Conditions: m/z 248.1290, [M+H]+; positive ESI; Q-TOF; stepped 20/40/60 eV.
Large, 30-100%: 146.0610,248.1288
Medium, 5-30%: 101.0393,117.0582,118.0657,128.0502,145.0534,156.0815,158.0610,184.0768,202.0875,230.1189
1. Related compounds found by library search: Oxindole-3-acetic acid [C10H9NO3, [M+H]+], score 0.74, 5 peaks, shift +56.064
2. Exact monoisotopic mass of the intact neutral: 247.1208
3. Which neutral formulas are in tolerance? C14H17NO3 (+3.6 ppm), C12H19F2NS (+4.4 ppm), C12H14FN5 (-6.5 ppm), C7H14FN7O2 (+9.8 ppm); 9 CHNOPSFCl formulas within 10 ppm
4. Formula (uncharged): C14H17NO3
5. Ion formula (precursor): C14H18NO3+
6. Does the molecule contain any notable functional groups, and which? alcohol, benzene ring, pyridine
7. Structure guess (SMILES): c1ccc2cccc(OCC(O)COCC)c2n1
